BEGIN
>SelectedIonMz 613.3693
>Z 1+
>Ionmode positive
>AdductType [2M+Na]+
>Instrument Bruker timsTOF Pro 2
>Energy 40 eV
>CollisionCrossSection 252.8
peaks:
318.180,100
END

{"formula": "C15H25N3O3", "fragments": "318.180 C15H25N3NaO3+"}
